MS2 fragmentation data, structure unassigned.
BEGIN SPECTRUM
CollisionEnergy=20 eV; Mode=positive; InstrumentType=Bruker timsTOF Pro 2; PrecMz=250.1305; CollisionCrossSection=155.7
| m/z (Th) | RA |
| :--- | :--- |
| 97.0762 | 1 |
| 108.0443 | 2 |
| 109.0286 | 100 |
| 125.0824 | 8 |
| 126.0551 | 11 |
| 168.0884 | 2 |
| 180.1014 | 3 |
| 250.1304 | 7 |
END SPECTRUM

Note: [M+H]+ assumed; M = 250.1305 - 1.0073 = 249.1232 Da.
8 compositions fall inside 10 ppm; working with C11H15N5O2 (+2.6 ppm; RDBE 7).
With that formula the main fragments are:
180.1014 C10H14NO2+, loss of CH2N4
126.0551 C6H8NO2+, loss of C5H8N4
125.0824 C5H9N4+, loss of C6H7NO2
109.0286 C6H5O2+, loss of C5H11N5
The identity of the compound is CCCC(NC(=O)c1occc1C)c1nnn[nH]1, formula C11H15N5O2.
